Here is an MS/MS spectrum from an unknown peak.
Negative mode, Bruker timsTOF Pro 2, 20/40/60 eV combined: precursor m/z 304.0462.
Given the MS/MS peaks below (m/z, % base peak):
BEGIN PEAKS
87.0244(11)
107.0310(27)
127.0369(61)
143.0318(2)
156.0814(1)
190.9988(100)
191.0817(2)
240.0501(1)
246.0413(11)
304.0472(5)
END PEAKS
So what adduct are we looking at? [M-H]-
Best-fit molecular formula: C12H13F2NO4S
Can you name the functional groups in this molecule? carboxylic acid, sulfonamide, benzene ring
Structure, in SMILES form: C=CCN(CC(=O)O)S(=O)(=O)c1cccc(C(F)F)c1
